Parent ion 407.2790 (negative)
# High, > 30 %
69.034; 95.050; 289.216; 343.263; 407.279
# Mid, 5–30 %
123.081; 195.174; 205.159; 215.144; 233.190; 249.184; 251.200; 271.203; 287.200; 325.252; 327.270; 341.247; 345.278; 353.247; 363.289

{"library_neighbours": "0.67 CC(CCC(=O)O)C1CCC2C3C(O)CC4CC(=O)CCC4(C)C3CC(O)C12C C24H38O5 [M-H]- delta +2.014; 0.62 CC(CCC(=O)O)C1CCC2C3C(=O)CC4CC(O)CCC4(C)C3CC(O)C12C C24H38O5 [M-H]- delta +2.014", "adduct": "[M-H]-", "candidate_formulas": "C18H33FN10 (-2.7 ppm), C24H40O5 (-3.2 ppm), C20H36F4N4 (-3.3 ppm); 14 CHNOPSFCl formulas within 5 ppm", "formula": "C24H40O5", "fragments": "343.263 C23H35O2-; 289.216 C19H29O2-; 69.034 C4H5O-", "class": "Bile acids, alcohols and derivatives", "np_class": "Terpenoids > Steroids", "groups": "carboxylic acid; alcohol; steroid-type tetracycle", "smiles": "CC(CCC(=O)O)C1CCC2C3C(O)CC4CC(O)CCC4(C)C3CC(O)C12C", "instrument": "Orbitrap ID-X", "collision_energy": "60% (normalized)"}
